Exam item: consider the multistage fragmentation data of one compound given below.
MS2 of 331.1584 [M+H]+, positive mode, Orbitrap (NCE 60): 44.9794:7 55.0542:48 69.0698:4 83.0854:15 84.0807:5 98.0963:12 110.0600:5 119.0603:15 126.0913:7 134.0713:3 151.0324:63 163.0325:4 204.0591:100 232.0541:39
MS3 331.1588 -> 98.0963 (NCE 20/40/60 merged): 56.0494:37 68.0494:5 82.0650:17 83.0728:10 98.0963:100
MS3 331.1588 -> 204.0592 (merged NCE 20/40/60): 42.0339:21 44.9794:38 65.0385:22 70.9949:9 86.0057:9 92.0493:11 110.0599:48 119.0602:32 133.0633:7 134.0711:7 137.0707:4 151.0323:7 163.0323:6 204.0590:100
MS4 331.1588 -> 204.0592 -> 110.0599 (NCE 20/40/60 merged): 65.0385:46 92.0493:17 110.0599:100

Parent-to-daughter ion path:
C17H23N4OS+ -(C11H11N3OS)-> C6H12N+
C17H23N4OS+ -(C7H13NO)-> C10H10N3S+
Give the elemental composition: C17H22N4OS
Output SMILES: Cc1ccnc(Nc2nc(C)c(C(=O)N3CCC(C)CC3)s2)c1
State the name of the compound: 4-METHYL-N-[4-METHYL-5-(4-METHYLPIPERIDINE-1-CARBONYL)-1,3-THIAZOL-2-YL]PYRIDIN-2-AMINE
